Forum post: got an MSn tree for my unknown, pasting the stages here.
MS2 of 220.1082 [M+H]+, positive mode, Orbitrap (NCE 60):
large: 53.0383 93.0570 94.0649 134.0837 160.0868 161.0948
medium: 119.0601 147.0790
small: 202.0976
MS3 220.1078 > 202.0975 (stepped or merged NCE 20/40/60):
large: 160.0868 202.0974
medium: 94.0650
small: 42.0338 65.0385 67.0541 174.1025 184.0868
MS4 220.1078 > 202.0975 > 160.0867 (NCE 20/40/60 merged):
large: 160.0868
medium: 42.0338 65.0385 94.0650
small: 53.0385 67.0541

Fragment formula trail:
C11H14N3O2+ -(H2O)-> C11H12N3O+ -(C2H2O)-> C9H10N3+
1. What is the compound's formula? C11H13N3O2
2. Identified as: 3-{5,7-dimethylpyrazolo[1,5-a]pyrimidin-6-yl}propanoic acid
3. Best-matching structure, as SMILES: Cc1nc2ccnn2c(C)c1CCC(=O)O
